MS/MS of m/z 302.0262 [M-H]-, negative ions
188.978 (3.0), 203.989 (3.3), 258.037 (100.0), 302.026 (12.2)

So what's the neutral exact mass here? 303.0332. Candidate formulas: C12H14ClNO4S (+0.9 ppm), C11H6FN7OS (-1.3 ppm), C9H13Cl2F2N3O2 (-6.0 ppm), C16H6ClN5 (+7.6 ppm), C13H12F3NS2 (-9.4 ppm); 62 CHNOPSFCl formulas within 10 ppm. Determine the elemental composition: C12H14ClNO4S. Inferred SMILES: N1(S(=O)(=O)c2cccc(Cl)c2C)CCC(C(=O)O)C1. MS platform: Bruker timsTOF Pro 2. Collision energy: 20 eV. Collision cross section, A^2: 175.0.
